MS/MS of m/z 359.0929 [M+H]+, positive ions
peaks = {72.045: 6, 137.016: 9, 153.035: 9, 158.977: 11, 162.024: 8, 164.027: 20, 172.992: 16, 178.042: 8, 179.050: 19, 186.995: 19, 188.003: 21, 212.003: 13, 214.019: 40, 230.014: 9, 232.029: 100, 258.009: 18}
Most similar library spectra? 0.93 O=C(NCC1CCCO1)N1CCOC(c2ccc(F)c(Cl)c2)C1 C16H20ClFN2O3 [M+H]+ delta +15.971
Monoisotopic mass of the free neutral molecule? 358.0851
Formulas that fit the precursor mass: C15H11F5N4O (+0.9 ppm), C8H19F4N4O3PS (+1.3 ppm), C16H20Cl2N2O3 (+1.5 ppm), C8H18ClF3N4O6 (-3.0 ppm), C9H14ClF3N8O2 (-6.7 ppm); 129 CHNOPSFCl formulas within 10 ppm
Neutral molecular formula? C16H20Cl2N2O3
Elemental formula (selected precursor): C16H21Cl2N2O3+
Fragment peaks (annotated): 232.029 C10H12Cl2NO+, 214.019 C10H10Cl2N+, 188.003 C8H8Cl2N+
Functional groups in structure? urea, benzene ring, morpholine, aryl chloride
Can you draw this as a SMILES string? O=C(NC1CCOCC1)N1CCOC(c2ccc(Cl)c(Cl)c2)C1
Which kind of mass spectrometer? Bruker timsTOF Pro 2
Energy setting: 40 eV
Collision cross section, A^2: 182.5
